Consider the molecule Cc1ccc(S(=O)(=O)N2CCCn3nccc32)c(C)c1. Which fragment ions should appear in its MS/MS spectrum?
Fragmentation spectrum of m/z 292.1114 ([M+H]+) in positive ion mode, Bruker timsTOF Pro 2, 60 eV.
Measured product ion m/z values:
67.030 136 C3H3N2+
68.037 471 C3H4N2+
77.039 43 C6H5+
79.055 39
81.045 70 C4H5N2+
94.040 305 C4H4N3+
95.048 574
95.061 216 C5H7N2+
103.055 34 C8H7+
105.070 51 C8H9+
108.056 190 C5H6N3+
122.072 999 C6H8N3+
